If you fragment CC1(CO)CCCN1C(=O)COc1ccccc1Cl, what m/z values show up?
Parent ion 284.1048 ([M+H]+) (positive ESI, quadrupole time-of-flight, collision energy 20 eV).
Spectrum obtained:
81.070 = 0.08
98.097 = 0.12
99.081 = 0.11
110.097 = 0.03
139.100 = 0.07
141.011 = 0.15
170.038 = 0.10
186.033 = 0.24
198.032 = 0.60
238.100 = 0.09
266.095 = 0.58
284.106 = 1.00
